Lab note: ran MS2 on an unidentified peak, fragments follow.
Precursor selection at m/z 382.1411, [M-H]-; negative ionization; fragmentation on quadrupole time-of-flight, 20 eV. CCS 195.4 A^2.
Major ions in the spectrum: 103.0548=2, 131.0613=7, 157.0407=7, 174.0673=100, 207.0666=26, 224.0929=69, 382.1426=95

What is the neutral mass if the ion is [M-H]-? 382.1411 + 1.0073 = 383.1484 Da.
Taking C20H21N3O5 from the 102 candidates at 10 ppm (+0.7 ppm error, RDBE 12).
Interpretation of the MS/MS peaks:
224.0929 C11H14NO4-, loss of C9H6N2O
207.0666 C11H11O4-, loss of C9H9N3O
174.0673 C9H8N3O-, loss of C11H12O4
157.0407 C9H5N2O-, loss of C11H15NO4
131.0613 C8H7N2-, loss of C12H13NO5
Pretty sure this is COc1ccc(C(CC(=O)O)NC(=O)Cc2n[nH]c3ccccc23)cc1OC - formula checks out as C20H21N3O5.
